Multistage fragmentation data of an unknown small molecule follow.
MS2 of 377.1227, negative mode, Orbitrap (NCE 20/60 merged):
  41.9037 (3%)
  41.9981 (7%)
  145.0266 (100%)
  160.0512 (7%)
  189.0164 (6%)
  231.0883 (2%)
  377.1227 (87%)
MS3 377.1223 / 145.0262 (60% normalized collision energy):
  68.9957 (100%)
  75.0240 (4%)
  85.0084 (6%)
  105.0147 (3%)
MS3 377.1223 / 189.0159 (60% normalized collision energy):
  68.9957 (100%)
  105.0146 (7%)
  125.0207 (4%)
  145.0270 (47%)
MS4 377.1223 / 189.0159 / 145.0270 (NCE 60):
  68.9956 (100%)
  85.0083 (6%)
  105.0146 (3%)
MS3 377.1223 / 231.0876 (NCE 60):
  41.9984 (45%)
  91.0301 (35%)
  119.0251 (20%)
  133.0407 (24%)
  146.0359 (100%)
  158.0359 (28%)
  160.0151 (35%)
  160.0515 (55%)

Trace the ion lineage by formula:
C18H16F3N4O2-, minus C11H12N4O2 gives C7H4F3-
C18H16F3N4O2-, minus C7H5F3 gives C11H11N4O2-
- Which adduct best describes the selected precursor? [M-H]-
- Formula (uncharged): C18H17F3N4O2
- Canonical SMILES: CCN1CCN(c2ccc(NC(=O)c3ccc(C(F)(F)F)cc3)cn2)C1=O
- Title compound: N-[6-(3-ethyl-2-oxoimidazolidin-1-yl)pyridin-3-yl]-4-(trifluoromethyl)benzamide
